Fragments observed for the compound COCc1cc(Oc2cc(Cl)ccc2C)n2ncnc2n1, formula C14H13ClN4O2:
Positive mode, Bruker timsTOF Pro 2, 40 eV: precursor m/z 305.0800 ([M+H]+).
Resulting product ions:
125.016	1.000
181.073	0.575
149.046	0.390
305.080	0.358
274.062	0.349
89.039	0.346
121.051	0.257
122.036	0.186
109.051	0.134
99.000	0.128
